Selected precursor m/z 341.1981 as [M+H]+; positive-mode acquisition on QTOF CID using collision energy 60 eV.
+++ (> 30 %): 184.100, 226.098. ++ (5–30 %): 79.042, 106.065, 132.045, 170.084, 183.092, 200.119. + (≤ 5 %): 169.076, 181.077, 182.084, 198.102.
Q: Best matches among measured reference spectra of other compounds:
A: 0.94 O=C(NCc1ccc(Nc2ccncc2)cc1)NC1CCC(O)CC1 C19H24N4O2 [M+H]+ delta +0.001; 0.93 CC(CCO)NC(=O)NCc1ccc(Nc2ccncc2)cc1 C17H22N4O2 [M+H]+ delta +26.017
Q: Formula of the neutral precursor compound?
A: C19H24N4O2
Q: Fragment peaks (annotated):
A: 226.098 C13H12N3O+, 184.100 C12H12N2+, 106.065 C7H8N+
Q: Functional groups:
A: aniline nitrogen, urea, benzene ring, pyridine
Q: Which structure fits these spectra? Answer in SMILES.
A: O=C(NCc1ccc(Nc2ccncc2)cc1)NCC1CCOCC1
